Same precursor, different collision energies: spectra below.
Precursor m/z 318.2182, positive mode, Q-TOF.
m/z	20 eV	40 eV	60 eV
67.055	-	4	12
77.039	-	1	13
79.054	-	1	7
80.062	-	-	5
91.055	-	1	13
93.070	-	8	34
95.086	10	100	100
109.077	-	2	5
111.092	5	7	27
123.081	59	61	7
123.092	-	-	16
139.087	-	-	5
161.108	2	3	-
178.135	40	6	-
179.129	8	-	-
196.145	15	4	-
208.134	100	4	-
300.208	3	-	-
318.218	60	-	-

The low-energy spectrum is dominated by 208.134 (C12H18NO2+), the high-energy spectrum by 95.086 (C7H11+).
ADDUCT: [M+H]+
FRAGMENTS: 208.134 C12H18NO2+; 196.145 C10H18N3O+; 178.135 C10H16N3+; 123.092 C7H11N2+; 123.081 C8H11O+; 111.092 C6H11N2+; 95.086 C7H11+; 93.070 C7H9+
FORMULA: C18H27N3O2
SMILES: Cc1nn(C)c(C)c1C1OCCC1NC(=O)C1=CCCCCC1
